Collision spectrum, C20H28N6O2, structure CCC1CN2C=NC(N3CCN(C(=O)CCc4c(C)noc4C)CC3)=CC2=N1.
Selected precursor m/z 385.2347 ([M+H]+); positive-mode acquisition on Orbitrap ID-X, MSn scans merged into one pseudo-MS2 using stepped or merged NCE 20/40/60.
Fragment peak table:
43.0179[27.1]
69.0334[22.3]
110.0601[42.3]
177.1136[81.4]
191.1291[89.3]
232.1558[15.7]
234.1714[82.0]
385.2346[100.0]
